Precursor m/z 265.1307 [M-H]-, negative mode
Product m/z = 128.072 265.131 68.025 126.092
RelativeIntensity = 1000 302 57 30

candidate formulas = C12H18N4O3 (+0.3 ppm), C7H19ClN8O (+3.5 ppm), C11H22O7 (+5.3 ppm), C10H15FN8 (-9.0 ppm); 12 CHNOPSFCl formulas within 10 ppm
formula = C12H18N4O3
precursor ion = C12H17N4O3-
rdbe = 6
smiles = O=C(O)C1CCCCN1C(=O)CCCn1cncn1
instrument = Bruker timsTOF Pro 2
collision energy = 20/40/60 eV combined
ccs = 160.0
